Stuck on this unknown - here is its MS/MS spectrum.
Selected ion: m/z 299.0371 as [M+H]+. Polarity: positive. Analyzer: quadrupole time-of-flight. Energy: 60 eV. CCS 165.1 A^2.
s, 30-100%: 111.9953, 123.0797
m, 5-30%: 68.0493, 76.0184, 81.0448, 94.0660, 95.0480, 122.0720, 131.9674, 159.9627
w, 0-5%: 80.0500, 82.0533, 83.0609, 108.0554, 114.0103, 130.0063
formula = C11H11ClN4O2S
smiles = O=S(=O)(Cc1nc(C2CC2)n[nH]1)c1ccc(Cl)cn1
